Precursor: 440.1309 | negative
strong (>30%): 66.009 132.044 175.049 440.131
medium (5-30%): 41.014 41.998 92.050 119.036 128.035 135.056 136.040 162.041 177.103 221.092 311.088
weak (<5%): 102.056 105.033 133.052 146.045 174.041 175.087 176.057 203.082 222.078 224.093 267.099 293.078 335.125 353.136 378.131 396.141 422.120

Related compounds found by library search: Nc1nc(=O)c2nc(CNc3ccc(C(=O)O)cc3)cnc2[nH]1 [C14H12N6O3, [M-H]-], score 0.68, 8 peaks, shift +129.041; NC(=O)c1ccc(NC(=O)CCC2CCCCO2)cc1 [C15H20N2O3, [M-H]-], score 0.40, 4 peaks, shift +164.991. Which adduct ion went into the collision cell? [M-H]-. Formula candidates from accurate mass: C20H17F6N5 (-1.4 ppm), C15H23F4N7S2 (-2.4 ppm), C13H23ClF2N9O2P (+2.9 ppm), C15H24FN3O11 (-3.0 ppm), C19H19N7O6 (-3.4 ppm); 110 CHNOPSFCl formulas within 5 ppm. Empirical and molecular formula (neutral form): C19H19N7O6. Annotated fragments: 221.092 C11H13N2O3-, 132.044 C6H4N4-, 128.035 C5H6NO3-. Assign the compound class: Amino acids, peptides, and analogues. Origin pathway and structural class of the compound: Alkaloids; Pseudoalkaloids. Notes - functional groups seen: carboxylic acid; amide; aniline nitrogen; benzene ring; pyrimidine. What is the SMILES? Nc1nc(=O)c2nc(CNc3ccc(C(=O)NC(CCC(=O)O)C(=O)O)cc3)cnc2[nH]1. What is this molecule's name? 2-((4-((2-Amino-4-Oxo-1H-Pteridin-6-Yl)Methylamino)Benzoyl)Amino)Pentanedioic Acid. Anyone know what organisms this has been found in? Arabidopsis thaliana, Angelica sinensis, Phaseolus vulgaris, Homo sapiens, among others. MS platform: Orbitrap ID-X, MSn scans merged into one pseudo-MS2. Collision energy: merged NCE 20/40/45/60.
